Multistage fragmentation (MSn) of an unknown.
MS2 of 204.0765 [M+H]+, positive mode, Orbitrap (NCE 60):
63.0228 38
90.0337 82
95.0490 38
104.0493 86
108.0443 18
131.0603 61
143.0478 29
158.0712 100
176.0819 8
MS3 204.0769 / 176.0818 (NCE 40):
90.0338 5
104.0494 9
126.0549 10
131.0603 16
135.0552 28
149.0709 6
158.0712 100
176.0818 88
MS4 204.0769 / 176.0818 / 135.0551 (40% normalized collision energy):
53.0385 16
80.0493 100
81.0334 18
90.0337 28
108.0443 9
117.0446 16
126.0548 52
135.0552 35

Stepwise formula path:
C10H10N3O2+, minus CO gives C9H10N3O+, minus C2H3N gives C7H7N2O+
formula	C10H9N3O2
smiles	n1cc(-c2ccc(C(=O)O)nc2)cn1C
